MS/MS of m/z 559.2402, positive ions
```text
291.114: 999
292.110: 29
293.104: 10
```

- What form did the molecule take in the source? [2M+Na]+
- Deduce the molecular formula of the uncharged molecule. C13H20N2O2S
- Which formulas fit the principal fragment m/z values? 291.114 C13H20N2NaO2S+
- MS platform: Bruker timsTOF Pro 2
- Energy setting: 20/40/60 eV combined
- CCS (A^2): 232.2
